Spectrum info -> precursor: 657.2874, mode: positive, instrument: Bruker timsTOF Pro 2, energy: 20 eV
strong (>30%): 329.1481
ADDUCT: [2M+H]+
FORMULA: C16H19F3N2O2
